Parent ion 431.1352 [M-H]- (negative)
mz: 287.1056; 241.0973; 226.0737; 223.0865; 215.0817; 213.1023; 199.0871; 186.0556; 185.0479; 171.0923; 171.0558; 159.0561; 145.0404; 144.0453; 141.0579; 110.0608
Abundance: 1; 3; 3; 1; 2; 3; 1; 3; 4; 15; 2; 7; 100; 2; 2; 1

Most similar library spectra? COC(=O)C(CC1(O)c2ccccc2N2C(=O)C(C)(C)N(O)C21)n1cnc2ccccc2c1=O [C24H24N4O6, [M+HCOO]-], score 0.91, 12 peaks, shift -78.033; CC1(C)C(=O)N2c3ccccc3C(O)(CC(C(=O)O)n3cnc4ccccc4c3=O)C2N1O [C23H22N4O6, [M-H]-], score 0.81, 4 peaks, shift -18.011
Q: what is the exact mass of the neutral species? 432.1434
What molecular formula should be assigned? C23H20N4O5
Interpreted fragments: 171.0923 C11H11N2-, 159.0561 C9H7N2O-, 145.0404 C8H5N2O-
Write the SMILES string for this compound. CC1(C)C(=O)N2c3ccccc3C3(CC(n4cnc5ccccc5c4=O)C(=O)O3)C2N1O
Compound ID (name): Tryptoquivaline G
Taxa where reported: Aspergillus fumigatus
Instrument: Orbitrap ID-X
Which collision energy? NCE 30
